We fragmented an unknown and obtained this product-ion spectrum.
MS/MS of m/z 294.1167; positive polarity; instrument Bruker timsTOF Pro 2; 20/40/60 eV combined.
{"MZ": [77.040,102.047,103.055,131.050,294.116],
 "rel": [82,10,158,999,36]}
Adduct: [M+H]+
Diagnostic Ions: 77.040 = phenyl
Formula: C15H19NO3S
Smiles: CC1CCN(Cc2coc3ccccc23)CCS1(=O)=O
